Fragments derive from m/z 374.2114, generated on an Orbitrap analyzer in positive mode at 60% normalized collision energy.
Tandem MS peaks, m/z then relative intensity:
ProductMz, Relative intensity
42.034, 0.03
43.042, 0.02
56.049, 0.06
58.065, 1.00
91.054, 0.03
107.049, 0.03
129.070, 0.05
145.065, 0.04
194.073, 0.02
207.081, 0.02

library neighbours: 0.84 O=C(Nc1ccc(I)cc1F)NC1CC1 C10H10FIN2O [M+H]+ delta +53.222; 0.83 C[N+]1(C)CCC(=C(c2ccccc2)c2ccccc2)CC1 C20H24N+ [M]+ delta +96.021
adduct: [M+H]+
formula: C25H27NO2
fragments: 145.065 C10H9O+; 129.070 C10H9+; 107.049 C7H7O+; 91.054 C7H7+; 58.065 C3H8N+; 56.049 C3H6N+
class: Phenylpropanoids and polyketides > Stilbenes
np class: Shikimates and Phenylpropanoids / Flavonoids / Chalcones
name: Endoxifen
smiles: CCC(=C(c1ccc(O)cc1)c1ccc(OCCNC)cc1)c1ccccc1
